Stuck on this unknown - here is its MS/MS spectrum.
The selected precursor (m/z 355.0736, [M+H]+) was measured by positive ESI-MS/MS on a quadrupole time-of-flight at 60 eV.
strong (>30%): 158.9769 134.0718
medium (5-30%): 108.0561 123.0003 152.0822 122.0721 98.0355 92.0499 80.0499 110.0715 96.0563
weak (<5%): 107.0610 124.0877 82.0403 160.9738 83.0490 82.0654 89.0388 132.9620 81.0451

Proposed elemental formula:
C15H16Cl2N4O2
Compound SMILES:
O=C(Cc1cccc(Cl)c1Cl)NCC1CCC(c2ncn[nH]2)O1
